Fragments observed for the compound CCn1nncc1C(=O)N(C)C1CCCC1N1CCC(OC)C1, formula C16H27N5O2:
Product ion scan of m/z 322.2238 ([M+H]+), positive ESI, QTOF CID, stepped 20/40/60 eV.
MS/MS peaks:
67.055 Th, 5;
68.013 Th, 5;
96.045 Th, 11;
98.097 Th, 25;
99.056 Th, 7;
126.093 Th, 2;
165.103 Th, 10;
193.134 Th, 3;
221.140 Th, 100;
322.224 Th, 28
